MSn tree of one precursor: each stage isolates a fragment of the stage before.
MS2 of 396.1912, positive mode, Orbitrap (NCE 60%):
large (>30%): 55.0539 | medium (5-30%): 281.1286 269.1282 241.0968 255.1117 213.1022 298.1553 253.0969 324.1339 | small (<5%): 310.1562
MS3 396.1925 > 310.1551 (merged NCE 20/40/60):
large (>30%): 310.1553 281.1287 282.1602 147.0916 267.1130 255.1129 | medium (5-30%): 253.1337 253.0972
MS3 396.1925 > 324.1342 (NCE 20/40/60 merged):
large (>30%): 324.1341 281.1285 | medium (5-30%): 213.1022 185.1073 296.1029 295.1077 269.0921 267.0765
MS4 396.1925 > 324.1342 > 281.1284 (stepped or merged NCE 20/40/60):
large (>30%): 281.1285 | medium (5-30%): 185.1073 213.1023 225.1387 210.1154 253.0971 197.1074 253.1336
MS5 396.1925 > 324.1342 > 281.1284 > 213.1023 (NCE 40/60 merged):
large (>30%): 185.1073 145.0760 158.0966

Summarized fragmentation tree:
C22H26N3O4+ -(C4H6O2)-> C18H20N3O2+
C22H26N3O4+ -(C4H8O)-> C18H18N3O3+ -(CHNO)-> C17H17N2O2+
- Ion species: [M+H]+
- Molecular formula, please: C22H25N3O4
- Assigned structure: O=C1Nc2nc(-c3c(O)cccc3OCC3CC3)cc(C3CCCNC3)c2CO1
